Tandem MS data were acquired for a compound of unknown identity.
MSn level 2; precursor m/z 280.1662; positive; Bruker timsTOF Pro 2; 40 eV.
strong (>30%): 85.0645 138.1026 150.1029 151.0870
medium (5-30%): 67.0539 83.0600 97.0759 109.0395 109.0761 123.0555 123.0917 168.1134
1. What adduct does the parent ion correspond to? [M+H]+
2. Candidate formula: C14H21N3O3
3. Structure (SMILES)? C1CC(C)OC1C(=O)NC1CCOC1c1nccn1C
